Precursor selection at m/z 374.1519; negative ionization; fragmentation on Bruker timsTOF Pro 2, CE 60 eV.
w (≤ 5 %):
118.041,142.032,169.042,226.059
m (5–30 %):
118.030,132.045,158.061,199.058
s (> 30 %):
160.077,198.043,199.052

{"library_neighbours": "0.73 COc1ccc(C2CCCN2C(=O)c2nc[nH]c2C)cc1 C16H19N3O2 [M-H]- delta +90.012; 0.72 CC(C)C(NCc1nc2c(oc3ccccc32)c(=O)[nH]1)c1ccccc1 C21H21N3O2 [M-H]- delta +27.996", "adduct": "[M-H]-", "formula": "C22H21N3O3", "groups": "methoxy, tertiary amine, benzene ring, pyrrolidine, furan, pyrimidine", "smiles": "COc1ccc(C2CCCN2Cc2nc3c(oc4ccccc43)c(=O)[nH]2)cc1"}
